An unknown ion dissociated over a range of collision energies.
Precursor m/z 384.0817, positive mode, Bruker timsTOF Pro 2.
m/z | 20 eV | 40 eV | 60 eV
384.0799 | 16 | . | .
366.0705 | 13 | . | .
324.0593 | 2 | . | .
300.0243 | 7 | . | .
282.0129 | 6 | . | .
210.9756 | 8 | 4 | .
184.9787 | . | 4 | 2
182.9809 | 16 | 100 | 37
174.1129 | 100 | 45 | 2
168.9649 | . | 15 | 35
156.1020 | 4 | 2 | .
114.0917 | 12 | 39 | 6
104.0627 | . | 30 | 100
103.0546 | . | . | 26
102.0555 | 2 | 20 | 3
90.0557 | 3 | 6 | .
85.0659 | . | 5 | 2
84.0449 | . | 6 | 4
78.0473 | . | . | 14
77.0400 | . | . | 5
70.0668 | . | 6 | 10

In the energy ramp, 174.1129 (C8H16NO3+) starts as the base peak and 104.0627 (C8H8+) ends as it.
What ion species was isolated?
[M+H]+
Assign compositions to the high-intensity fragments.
366.0705 C17H21BrNO3+; 182.9809 C8H8Br+; 174.1129 C8H16NO3+; 168.9649 C7H6Br+; 114.0917 C6H12NO+; 104.0627 C8H8+; 103.0546 C8H7+; 102.0555 C4H8NO2+
Give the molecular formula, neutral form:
C17H22BrNO4
Inferred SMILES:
O=C(O)CCN(C(=O)CCc1ccccc1Br)C1CCOCC1
